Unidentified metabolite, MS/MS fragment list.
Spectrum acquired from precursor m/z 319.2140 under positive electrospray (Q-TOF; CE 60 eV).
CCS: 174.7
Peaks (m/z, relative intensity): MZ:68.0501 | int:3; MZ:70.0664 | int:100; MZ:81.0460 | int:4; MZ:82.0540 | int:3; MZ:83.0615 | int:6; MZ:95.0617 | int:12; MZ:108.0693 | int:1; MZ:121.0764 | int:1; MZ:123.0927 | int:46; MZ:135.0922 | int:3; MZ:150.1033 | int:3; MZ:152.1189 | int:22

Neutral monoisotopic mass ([M+H]+): 319.2140 - 1.0073 = 318.2067 Da
Formula: C17H26N4O2, +3.6 ppm, RDBE 7 (one of 14 candidates at 10 ppm).
Key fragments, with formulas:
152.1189 C8H14N3+, loss of C9H13NO2
135.0922 C8H11N2+, loss of C9H16N2O2
123.0927 C7H11N2+, loss of C10H16N2O2
95.0617 C5H7N2+, loss of C12H20N2O2
83.0615 C4H7N2+, loss of C13H20N2O2
81.0460 C4H5N2+, loss of C13H22N2O2
70.0664 C4H8N+, loss of C13H19N3O2; pyrrolinium (proline/pyrrolidine immonium)
Bond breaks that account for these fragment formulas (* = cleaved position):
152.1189 *N1CCCC(c2ncc[nH]2)C1
135.0922 *CCCC(C*)c1ncc[nH]1
83.0615 *C(*)c1ncc[nH]1
81.0460 *C(*)c1ncc[nH]1
Correct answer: O=C(C1CCCN1C(=O)CCC)N1CCCC(c2ncc[nH]2)C1 with formula C17H26N4O2
